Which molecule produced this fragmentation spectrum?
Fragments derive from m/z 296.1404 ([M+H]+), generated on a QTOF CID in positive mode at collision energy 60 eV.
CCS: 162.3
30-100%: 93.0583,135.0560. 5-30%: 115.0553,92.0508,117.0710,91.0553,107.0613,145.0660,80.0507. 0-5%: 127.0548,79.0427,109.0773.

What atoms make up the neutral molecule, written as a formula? C17H17N3O2
Groups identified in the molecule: urea, benzene ring, pyridine, furan
Compound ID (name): 3-[1-(1-benzofuran-2-yl)ethyl]-1-[(pyridin-3-yl)methyl]urea
Give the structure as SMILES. CC(NC(=O)NCc1cccnc1)c1cc2ccccc2o1
